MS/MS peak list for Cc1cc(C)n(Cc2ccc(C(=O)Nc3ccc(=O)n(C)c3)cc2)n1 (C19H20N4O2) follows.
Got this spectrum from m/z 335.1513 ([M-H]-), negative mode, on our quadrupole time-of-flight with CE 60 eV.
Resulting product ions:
* 95.0607: 100.0%
* 106.9988: 3.9%
* 134.0118: 10.7%
* 135.0204: 34.8%
* 135.0294: 4.9%
* 183.0720: 7.8%
